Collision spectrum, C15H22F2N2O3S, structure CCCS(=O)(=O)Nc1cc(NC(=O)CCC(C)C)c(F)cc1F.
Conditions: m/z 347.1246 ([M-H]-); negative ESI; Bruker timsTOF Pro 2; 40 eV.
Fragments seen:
122.029 706 (C3H8NO2S-) | 142.011 734 | 143.043 631 (C6H5F2N2-) | 149.016 979 (C7H2FN2O-) | 193.091 396
200.096 388 (C12H12N2O-) | 213.097 1000 | 220.102 784 | 221.109 508 (C12H14FN2O-) | 240.108 786
241.117 872 | 347.126 272 (C15H21F2N2O3S-)
